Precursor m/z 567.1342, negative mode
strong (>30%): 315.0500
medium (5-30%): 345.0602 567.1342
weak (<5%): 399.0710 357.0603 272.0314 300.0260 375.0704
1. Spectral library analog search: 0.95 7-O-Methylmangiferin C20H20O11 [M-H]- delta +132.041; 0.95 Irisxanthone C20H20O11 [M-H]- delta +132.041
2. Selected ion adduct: [M-H]-
3. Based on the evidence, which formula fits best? C25H28O15
4. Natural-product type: Shikimates and Phenylpropanoids > Xanthones
5. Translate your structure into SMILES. COc1cc2c(=O)c3c(O)c(C4OC(COC5OCC(O)(CO)C5O)C(O)C(O)C4O)c(O)cc3oc2cc1O
6. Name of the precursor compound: Polygalaxanthone III
7. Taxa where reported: Polygala tenuifolia, Polygala sibirica
8. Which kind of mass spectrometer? Orbitrap ID-X
9. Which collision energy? NCE 30
